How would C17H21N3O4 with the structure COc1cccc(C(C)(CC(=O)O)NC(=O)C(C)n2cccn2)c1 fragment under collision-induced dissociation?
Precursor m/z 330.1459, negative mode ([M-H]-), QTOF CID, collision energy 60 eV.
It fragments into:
67.031	100	C3H3N2-
117.069	6	C9H9-
118.029	4
133.066	5	C9H9O-
138.066	46	C6H8N3O-
Collision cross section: 179.2
